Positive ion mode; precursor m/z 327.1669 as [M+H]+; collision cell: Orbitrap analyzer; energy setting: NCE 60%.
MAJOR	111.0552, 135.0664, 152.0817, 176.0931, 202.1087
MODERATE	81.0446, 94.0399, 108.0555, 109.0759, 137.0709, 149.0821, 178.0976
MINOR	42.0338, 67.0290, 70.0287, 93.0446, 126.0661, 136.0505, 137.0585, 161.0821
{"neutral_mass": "326.1604", "precursor_ion": "C15H19N8O+", "fragments": "202.1087 C10H12N5+; 176.0931 C8H10N5+; 152.0817 C7H10N3O+; 135.0664 C6H7N4+; 111.0552 C5H7N2O+", "formula": "C15H18N8O", "rdbe": "11", "groups": "methoxy, aniline nitrogen, piperazine, pyrimidine", "smiles": "COc1cc(N2CCN(c3nccn4c(C)nnc34)CC2)ncn1"}
